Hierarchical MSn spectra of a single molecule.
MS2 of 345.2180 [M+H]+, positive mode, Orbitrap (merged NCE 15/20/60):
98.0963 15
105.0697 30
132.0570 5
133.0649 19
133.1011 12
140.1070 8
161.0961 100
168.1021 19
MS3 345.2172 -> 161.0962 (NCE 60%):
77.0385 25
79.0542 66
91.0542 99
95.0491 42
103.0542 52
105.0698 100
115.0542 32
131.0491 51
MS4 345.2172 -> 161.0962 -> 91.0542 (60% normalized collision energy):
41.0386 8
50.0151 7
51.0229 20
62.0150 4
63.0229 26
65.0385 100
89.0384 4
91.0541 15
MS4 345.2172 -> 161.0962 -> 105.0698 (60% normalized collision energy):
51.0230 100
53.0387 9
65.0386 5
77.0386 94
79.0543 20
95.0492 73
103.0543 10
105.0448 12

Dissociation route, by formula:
C20H29N2O3+ -(C9H16N2O2)-> C11H13O+ -(C4H6O)-> C7H7+
C20H29N2O3+ -(C9H16N2O2)-> C11H13O+ -(C3H4O)-> C8H9+
FORMULA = C20H28N2O3
SMILES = CCc1cccc2c1OCCC2NC(=O)C1(NC(C)=O)CCCCC1
